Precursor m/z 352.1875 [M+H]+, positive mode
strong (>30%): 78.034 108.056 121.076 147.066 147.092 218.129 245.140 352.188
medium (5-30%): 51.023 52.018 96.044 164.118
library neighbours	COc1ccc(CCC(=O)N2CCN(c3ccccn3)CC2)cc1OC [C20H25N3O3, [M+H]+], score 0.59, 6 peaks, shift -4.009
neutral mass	351.1808
candidate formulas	C18H21N7O (-1.5 ppm), C16H30ClNO5 (-2.9 ppm), C15H22FN7O2 (-4.8 ppm); 19 CHNOPSFCl formulas within 5 ppm
formula	C18H21N7O
smiles	O=C(CCNc1cnc2cnccn12)N1CCN(c2ccccn2)CC1
name	3-({IMIDAZO[1,2-A]PYRAZIN-3-YL}AMINO)-1-[4-(PYRIDIN-2-YL)PIPERAZIN-1-YL]PROPAN-1-ONE
instrument	Orbitrap ID-X, MSn scans merged into one pseudo-MS2
collision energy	NCE 20/30/40/60 merged
